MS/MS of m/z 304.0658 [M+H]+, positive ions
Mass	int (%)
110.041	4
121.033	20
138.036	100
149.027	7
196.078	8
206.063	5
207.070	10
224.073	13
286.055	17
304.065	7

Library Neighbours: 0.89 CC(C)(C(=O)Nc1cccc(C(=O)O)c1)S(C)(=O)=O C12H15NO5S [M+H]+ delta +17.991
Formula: C12H14FNO5S
Precursor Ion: C12H15FNO5S+
Fragments: 286.055 C12H13FNO4S+; 224.073 C11H11FNO3+; 196.078 C10H11FNO2+; 149.027 C5H9O3S+; 138.036 C7H5FNO+; 121.033 C4H9O2S+; 110.041 C6H5FN+
Rdbe: 6
Smiles: CC(C)(C(=O)Nc1cc(C(=O)O)ccc1F)S(C)(=O)=O
Instrument: Bruker timsTOF Pro 2
Collision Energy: 20 eV
Ccs: 167.9
